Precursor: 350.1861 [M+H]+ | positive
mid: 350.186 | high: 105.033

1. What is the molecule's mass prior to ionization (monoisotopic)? 349.1790
2. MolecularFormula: C21H23N3O2
3. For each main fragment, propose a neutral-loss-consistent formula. 105.033 C7H5O+
4. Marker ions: 105.033 = benzoyl
5. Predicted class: Indoles and derivatives / N-alkylindoles
6. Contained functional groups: benzene ring; indole
7. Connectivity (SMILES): CCCCCCn1c(O)c(N=NC(=O)c2ccccc2)c2ccccc21
8. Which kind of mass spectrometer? Orbitrap ID-X
9. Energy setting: 20% (normalized)
